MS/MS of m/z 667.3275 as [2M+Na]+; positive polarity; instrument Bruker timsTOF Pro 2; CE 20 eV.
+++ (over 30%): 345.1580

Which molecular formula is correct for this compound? C20H22N2O2
